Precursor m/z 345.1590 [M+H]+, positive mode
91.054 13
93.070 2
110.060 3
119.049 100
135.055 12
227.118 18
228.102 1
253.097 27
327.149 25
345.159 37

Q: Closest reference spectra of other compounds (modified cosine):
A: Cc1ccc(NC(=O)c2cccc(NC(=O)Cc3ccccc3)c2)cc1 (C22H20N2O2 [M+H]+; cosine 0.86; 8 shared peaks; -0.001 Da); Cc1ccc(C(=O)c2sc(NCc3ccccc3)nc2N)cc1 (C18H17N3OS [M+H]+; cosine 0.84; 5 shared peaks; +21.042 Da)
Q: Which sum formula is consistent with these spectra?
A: C22H20N2O2
Q: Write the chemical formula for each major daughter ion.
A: 327.149 C22H19N2O+; 253.097 C15H13N2O2+; 227.118 C14H15N2O+; 119.049 C8H7O+; 91.054 C7H7+
Q: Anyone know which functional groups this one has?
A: amide; benzene ring
Q: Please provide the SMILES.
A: Cc1ccccc1C(=O)Nc1cccc(NC(=O)Cc2ccccc2)c1
Q: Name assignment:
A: 2-methyl-N-{3-[(phenylacetyl)amino]phenyl}benzamide
Q: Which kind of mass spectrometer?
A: Orbitrap ID-X
Q: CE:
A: NCE 30
